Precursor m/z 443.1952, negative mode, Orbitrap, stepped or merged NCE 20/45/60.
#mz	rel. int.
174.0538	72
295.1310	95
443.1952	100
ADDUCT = [M-H]-
NEUTRAL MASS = 444.2022
FORMULA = C23H24N8O2
GROUPS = amide, benzene ring, imidazole, pyrazole
SMILES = c12nccn1CCC(C(=O)Nc1n[nH]c3ccc(NC(=O)C4CCn5ccnc5C4)cc13)C2
